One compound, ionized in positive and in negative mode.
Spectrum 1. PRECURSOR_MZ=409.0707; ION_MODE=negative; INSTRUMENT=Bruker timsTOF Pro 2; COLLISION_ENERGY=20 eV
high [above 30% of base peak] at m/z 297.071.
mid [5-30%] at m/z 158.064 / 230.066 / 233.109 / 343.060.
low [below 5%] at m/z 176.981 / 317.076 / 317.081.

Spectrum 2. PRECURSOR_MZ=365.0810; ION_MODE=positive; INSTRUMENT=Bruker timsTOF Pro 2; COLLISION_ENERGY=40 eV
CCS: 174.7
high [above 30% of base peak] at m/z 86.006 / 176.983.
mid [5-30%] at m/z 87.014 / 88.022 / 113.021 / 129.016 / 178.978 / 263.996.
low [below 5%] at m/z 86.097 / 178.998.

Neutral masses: 364.0725 from 409.0707 as [M+HCOO]-, 364.0737 from 365.0810 as [M+H]+.
1. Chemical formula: C14H18F2N2O3S2
2. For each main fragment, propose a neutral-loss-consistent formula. from the [M+HCOO]- precursor, 343.060 C14H16FN2O3S2-, 297.071 C13H14FN2O3S-, 158.064 C7H12NOS-
3. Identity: N-(butan-2-yl)-3-(2,4-difluorobenzenesulfonyl)-1,3-thiazolidine-4-carboxamide
4. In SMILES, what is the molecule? CCC(C)NC(=O)C1CSCN1S(=O)(=O)c1ccc(F)cc1F
